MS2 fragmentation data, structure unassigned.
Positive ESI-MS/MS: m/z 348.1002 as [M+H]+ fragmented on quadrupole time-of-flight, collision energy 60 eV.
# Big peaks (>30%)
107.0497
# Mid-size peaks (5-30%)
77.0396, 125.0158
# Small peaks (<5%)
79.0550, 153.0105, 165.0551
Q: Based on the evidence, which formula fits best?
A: C18H18ClNO4
Q: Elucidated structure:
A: Cc1ccc(C(=O)N(C)Cc2ccc(OCC(=O)O)cc2)cc1Cl
